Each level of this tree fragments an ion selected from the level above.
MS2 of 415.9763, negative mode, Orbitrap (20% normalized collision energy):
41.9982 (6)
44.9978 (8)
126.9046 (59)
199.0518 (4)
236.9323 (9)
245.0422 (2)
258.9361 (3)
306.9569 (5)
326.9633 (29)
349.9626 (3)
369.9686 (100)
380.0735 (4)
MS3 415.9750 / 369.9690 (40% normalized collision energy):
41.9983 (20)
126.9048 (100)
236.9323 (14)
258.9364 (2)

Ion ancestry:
C10H12FIN3O6-, minus CH2O2 gives C9H10FIN3O4-
Adduct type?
[M+HCOO]-
Predicted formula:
C9H11FIN3O4
How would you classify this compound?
Nucleosides, nucleotides, and analogues > Pyrimidine nucleosides > Pyrimidine 2-deoxyribonucleosides
Write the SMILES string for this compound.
Nc1nc(=O)n(C2OC(CO)C(O)C2F)cc1I
What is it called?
Fiacitabine
